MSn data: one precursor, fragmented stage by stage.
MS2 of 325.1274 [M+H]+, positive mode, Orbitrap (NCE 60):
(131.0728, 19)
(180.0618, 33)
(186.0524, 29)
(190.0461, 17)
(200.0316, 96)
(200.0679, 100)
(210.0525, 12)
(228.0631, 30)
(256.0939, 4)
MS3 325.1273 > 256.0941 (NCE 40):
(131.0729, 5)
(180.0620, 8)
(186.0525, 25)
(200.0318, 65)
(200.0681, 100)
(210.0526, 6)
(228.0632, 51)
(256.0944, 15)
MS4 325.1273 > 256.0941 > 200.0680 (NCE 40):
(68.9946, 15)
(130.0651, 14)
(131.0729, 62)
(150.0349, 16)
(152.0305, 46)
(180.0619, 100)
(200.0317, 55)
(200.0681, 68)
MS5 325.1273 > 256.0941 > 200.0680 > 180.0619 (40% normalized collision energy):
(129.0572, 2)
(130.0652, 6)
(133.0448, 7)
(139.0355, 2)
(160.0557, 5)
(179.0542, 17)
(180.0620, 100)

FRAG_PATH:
C15H16F3N4O+ -(C2H3N3)-> C13H13F3NO+ -(C3H4O)-> C10H9F3N+ -(FH)-> C10H8F2N+
Q: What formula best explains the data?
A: C15H15F3N4O
Q: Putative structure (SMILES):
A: O=C(CCn1ccnn1)N1CCCc2cc(C(F)(F)F)ccc21
